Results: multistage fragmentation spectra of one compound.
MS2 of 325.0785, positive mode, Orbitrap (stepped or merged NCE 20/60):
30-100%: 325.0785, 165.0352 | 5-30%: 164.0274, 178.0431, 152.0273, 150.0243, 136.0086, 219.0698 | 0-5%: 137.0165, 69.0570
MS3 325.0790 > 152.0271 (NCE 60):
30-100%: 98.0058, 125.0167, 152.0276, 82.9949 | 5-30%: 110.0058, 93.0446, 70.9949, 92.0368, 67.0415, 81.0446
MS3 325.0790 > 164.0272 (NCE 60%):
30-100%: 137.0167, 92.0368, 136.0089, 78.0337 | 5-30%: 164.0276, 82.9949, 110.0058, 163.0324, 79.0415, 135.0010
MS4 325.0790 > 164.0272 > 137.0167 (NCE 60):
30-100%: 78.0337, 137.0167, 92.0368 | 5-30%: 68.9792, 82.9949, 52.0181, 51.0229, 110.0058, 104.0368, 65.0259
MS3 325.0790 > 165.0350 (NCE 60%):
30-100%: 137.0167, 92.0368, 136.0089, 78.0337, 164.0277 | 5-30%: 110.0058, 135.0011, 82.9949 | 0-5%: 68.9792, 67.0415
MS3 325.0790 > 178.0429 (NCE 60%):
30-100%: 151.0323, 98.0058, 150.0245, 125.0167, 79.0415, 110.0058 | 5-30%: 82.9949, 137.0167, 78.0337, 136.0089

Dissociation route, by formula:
C13H17N4O2S2+ -(C7H11NO2S)-> C6H6N3S+
C13H17N4O2S2+ -(C6H11NO2S)-> C7H6N3S+ -(CHN)-> C6H5N2S+
C13H17N4O2S2+ -(C6H10NO2S)-> C7H7N3S+
C13H17N4O2S2+ -(C5H9NO2S)-> C8H8N3S+
1. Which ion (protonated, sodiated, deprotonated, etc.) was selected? [M+H]+
2. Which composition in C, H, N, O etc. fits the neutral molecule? C13H16N4O2S2
3. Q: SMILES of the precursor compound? O=S(=O)(C1CC1)N1CCN(c2nc3cnccc3s2)CC1
